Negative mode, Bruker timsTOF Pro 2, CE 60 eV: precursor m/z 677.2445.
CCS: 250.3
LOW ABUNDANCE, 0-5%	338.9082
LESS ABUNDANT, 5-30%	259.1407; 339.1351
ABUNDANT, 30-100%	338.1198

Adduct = [2M-H]-
Neutral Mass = 339.1253
Formula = C15H21N3O4S
Rdbe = 7
